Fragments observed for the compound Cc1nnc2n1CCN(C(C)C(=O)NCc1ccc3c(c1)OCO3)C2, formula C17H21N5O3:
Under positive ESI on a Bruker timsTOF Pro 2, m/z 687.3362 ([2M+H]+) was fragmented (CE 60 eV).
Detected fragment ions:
Peak | m/z | intensidade | atribuição
:--- | :--- | :--- | :---
1 | 135.045 | 32 | C8H7O2+
2 | 137.083 | 7 | C6H9N4+
3 | 138.091 | 24 | 
4 | 165.114 | 15 | C8H13N4+
5 | 344.173 | 100 | C17H22N5O3+
Ion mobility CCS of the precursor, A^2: 242.2
